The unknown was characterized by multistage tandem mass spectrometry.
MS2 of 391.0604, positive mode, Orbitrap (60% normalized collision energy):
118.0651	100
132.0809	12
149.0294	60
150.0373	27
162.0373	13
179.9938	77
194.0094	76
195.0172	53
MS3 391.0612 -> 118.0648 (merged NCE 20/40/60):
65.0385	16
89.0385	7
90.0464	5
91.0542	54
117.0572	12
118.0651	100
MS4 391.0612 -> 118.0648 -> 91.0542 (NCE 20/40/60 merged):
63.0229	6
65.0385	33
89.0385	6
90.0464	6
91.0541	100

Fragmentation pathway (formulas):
C18H19N2O2S3+ -(C10H11NO2S3)-> C8H8N+ -(CHN)-> C7H7+
adduct: [M+H]+
formula: C18H18N2O2S3
class: Indoles and derivatives
smiles: O=S(=O)(c1cc(-c2nc(C)cs2)sc1C)N1c2ccccc2CC1C
